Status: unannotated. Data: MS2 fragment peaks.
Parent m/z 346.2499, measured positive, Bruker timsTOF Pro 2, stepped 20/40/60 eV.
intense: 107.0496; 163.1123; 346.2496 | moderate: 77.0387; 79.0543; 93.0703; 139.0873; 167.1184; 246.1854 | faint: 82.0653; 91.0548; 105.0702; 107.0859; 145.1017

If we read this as [M+H]+, the neutral should be 346.2499 - 1.0073 = 345.2426 Da.
For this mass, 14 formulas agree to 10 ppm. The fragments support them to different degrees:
C20H31N3O2 +2.9 ppm, 100%
C10H29F2N9O2 +4.0 ppm, 29%
C15H32ClN7 +5.4 ppm, 42%
C13H28FN9O +7.4 ppm, 98%
Of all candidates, C20H31N3O2 explains the product ions best (+2.9 ppm, RDBE 7).
So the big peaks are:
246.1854 C16H24NO+, loss of C4H8N2O
163.1123 C11H15O+, loss of C9H17N3O
139.0873 C7H11N2O+, loss of C13H21NO
107.0496 C7H7O+, loss of C13H25N3O
93.0703 C7H9+, loss of C13H23N3O2
79.0543 C6H7+, loss of C14H25N3O2
77.0387 C6H5+, loss of C14H27N3O2; phenyl
Fragment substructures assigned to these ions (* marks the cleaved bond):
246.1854 *C1CCN(Cc2cccc(OCC(C)C)c2)CC1
163.1123 *Cc1cccc(OCC(C)C)c1
93.0703 *Cc1cccc(*)c1
79.0543 *c1cccc(*)c1
The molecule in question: 1-(1-{[3-(2-methylpropoxy)phenyl]methyl}piperidin-4-yl)-1,3-diazinan-2-one (C20H31N3O2), SMILES CC(C)COc1cccc(CN2CCC(N3CCCNC3=O)CC2)c1.
